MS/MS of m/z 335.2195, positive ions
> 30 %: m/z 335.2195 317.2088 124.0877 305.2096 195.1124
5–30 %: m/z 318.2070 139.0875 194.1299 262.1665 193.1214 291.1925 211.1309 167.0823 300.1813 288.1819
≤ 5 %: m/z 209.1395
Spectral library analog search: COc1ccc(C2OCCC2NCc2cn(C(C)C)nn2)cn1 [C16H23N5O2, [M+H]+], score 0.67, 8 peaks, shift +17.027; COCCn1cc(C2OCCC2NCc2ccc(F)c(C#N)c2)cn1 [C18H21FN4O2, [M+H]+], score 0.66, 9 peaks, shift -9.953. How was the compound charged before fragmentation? [M+H]+. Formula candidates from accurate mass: C16H26N6O2 (+1.5 ppm), C16H34N2OS2 (+2.9 ppm), C21H28F2O (+4.2 ppm); 22 CHNOPSFCl formulas within 10 ppm. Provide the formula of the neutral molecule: C16H26N6O2. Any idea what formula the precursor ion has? C16H27N6O2+. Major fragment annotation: 317.2088 C16H25N6O+; 305.2096 C15H25N6O+; 195.1124 C10H15N2O2+; 139.0875 C7H11N2O+; 124.0877 C6H10N3+. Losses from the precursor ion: H2O (water) to 317.2088, CH2O (formaldehyde) to 305.2096. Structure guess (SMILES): COCCn1cc(C2OCCC2NCc2nn(CC)nc2C)cn1. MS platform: Bruker timsTOF Pro 2. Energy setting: 20 eV. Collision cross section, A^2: 180.9.
